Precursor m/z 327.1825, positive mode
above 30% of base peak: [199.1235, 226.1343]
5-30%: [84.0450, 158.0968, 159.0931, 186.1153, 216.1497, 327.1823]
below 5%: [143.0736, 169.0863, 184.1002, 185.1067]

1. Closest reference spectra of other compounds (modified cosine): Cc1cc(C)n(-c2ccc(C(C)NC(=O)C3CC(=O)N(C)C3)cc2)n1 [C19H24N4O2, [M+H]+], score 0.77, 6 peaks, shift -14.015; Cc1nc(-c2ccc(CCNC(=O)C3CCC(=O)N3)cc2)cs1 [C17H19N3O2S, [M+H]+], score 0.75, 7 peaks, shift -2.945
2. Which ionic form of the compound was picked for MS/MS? [M+H]+
3. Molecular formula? C18H22N4O2
4. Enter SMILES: Cc1cc(C)n(-c2ccc(CCNC(=O)C3CCC(=O)N3)cc2)n1
5. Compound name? N-{2-[4-(3,5-dimethyl-1H-pyrazol-1-yl)phenyl]ethyl}-5-oxopyrrolidine-2-carboxamide
6. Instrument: Bruker timsTOF Pro 2
7. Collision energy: 40 eV
8. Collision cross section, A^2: 171.7
